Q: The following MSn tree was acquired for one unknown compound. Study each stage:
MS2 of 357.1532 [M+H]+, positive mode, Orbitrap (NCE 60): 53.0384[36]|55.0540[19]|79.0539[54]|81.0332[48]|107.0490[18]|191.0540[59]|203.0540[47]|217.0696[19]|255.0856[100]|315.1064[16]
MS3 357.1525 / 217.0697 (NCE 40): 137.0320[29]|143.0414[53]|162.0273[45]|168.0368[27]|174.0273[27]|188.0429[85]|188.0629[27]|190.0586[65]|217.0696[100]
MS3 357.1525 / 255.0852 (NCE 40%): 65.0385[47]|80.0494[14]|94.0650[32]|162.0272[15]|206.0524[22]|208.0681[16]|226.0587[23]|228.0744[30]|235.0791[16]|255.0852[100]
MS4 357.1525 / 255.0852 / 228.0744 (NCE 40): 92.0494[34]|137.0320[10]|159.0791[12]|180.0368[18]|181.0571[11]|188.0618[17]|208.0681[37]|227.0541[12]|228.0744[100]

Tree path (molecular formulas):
C16H20F3N4O2+, minus C8H12O2 gives C8H8F3N4+
C16H20F3N4O2+, minus C5H10O2 gives C11H10F3N4+, minus CHN gives C10H9F3N3+
Based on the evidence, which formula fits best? C16H19F3N4O2
SMILES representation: CC1CCN1c1nc(N2CC3C(CC(=O)O)C3C2)cc(C(F)(F)F)n1
Proper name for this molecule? Ketohexokinase inhibitor 1
